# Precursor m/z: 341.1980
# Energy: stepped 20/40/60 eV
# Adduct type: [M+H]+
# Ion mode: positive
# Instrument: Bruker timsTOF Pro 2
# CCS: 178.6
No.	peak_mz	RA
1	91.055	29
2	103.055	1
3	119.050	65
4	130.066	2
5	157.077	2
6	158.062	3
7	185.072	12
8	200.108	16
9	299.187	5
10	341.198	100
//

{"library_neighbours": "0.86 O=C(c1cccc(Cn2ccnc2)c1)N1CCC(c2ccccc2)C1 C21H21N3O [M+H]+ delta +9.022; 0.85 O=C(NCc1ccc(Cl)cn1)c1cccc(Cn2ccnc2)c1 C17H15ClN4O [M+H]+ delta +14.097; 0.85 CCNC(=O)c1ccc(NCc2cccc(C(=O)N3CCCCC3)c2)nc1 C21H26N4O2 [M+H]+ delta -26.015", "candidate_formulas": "C14H27F3N4S (-0.4 ppm), C10H26FN8O2P (+2.0 ppm), C19H24N4O2 (+2.3 ppm), C12H29FN6S2 (+8.3 ppm); 37 CHNOPSFCl formulas within 10 ppm", "formula": "C19H24N4O2", "smiles": "CC(=O)N(C)C1CCN(C(=O)c2cccc(Cn3ccnc3)c2)CC1"}
